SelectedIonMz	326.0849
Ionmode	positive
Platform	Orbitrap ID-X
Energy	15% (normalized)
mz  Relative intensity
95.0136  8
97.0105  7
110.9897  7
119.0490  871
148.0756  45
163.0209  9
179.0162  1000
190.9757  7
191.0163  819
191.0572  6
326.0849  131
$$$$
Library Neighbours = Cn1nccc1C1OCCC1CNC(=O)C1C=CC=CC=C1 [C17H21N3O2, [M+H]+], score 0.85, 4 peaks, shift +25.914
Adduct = [M+H]+
Neutral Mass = 325.0773
Formula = C18H15NO3S
Fragments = 191.0163 C10H7O2S+; 179.0162 C9H7O2S+; 148.0756 C9H10NO+; 119.0490 C8H7O+
Smiles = Cc1ccccc1C(=O)NCc1ccc(C(=O)c2ccco2)s1
